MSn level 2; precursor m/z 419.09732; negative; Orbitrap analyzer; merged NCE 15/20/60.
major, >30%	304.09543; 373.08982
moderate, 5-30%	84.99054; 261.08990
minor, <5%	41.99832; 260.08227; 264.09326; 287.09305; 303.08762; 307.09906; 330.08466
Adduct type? [M+HCOO]-. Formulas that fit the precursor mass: C18H13F3N4O2 (+0.2 ppm), C11H19F5O8 (-2.4 ppm), C15H19F5O3S (+4.3 ppm); 73 CHNOPSFCl formulas within 5 ppm. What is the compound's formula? C18H13F3N4O2. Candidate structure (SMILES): c1ccc(C(N)=O)cc1-c1cc(Nc2ccc(OC(F)(F)F)cc2)ncn1. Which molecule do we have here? GNF-2.
